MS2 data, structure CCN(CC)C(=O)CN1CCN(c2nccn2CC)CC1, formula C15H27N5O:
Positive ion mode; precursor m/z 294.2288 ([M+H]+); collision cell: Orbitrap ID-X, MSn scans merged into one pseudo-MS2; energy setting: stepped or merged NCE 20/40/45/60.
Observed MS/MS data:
294.2290[100%],112.0867[58%],193.1447[42%],136.0868[32%],84.0555[26%]
82.0649[25%],138.1024[20%],108.0555[16%],57.0446[10%],110.0712[6%]
81.0446[6%],80.0492[5%],70.0649[4%],83.0477[4%],69.0446[4%]
124.0867[4%]
